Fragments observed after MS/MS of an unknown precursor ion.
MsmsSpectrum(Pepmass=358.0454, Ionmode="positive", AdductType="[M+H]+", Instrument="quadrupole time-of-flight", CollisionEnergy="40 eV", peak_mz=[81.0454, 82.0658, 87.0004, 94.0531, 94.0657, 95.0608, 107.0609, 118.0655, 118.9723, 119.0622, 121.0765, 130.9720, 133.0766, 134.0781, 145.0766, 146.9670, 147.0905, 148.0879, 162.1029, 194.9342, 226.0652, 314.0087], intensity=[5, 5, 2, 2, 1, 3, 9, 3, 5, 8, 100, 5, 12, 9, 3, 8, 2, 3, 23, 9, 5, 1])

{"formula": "C14H16ClN3O2S2", "groups": "sulfonamide; piperidine; thiophene; pyrimidine; aryl chloride", "smiles": "Cc1cc(S(=O)(=O)N2CCC(c3ccncn3)CC2)sc1Cl", "name": "4-{1-[(5-chloro-4-methylthiophen-2-yl)sulfonyl]piperidin-4-yl}pyrimidine"}
